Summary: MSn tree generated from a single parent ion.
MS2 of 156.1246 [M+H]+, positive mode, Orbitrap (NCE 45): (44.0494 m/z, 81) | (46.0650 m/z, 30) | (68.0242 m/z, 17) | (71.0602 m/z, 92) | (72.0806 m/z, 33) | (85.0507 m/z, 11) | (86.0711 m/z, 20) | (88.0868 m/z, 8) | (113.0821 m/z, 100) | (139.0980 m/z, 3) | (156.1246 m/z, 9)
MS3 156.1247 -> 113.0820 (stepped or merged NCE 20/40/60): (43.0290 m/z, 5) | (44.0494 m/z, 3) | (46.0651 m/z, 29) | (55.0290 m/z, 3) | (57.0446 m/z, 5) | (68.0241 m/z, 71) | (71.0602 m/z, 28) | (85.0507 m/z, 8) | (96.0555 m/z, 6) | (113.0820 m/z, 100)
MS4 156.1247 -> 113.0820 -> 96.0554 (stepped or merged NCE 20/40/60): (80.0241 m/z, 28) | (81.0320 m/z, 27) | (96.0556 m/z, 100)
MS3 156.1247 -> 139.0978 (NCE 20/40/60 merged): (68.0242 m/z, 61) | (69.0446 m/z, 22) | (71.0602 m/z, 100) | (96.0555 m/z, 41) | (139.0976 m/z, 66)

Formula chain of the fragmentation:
C6H14N5+ -(C2H5N)-> C4H9N4+ -(H3N)-> C4H6N3+
C6H14N5+ -(H3N)-> C6H11N4+
Q: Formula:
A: C6H13N5
Q: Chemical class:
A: Organoheterocyclic compounds > Triazines > Aminotriazines
Q: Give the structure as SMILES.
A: CC1N=C(N)NC(N(C)C)=N1
